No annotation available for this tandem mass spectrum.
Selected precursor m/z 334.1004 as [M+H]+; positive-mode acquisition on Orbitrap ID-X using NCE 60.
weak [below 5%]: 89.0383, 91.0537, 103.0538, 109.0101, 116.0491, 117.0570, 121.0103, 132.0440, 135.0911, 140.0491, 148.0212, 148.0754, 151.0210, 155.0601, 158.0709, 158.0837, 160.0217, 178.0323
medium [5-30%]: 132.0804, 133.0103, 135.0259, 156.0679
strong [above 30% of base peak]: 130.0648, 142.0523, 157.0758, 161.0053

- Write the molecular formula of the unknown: C19H15N3OS
- Which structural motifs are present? amide, benzene ring, indole, thiophene
- Structure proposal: Cc1[nH]c2ccccc2c1C=NNC(=O)c1csc2ccccc12
- Assigned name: N'-[(2-methyl-1H-indol-3-yl)methylene]-1-benzothiophene-3-carbohydrazide
